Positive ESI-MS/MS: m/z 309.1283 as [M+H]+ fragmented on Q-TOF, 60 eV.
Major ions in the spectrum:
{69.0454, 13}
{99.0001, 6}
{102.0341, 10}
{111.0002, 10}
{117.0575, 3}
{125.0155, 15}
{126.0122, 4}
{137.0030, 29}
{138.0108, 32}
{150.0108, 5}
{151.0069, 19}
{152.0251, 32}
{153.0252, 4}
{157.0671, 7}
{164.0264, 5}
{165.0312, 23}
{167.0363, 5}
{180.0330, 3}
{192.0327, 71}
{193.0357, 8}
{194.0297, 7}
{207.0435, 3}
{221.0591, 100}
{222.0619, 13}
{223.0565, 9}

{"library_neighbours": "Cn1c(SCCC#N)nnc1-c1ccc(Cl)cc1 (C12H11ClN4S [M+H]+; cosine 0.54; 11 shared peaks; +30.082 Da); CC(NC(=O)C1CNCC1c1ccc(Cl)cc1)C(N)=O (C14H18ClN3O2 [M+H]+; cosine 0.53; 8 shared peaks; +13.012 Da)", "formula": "C15H18ClFN4", "rdbe": "8", "smiles": "Cn1c(-c2ccccc2Cl)nnc1N1CCC(C)(F)CC1"}
